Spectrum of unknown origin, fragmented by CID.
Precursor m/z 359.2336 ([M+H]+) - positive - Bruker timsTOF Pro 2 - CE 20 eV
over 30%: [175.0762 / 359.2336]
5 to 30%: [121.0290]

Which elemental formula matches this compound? C21H30N2O3
Assigned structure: C1CC(N2CCN(C(=O)c3ccc(OCC4CC4)cc3)C(C)C2)CCO1
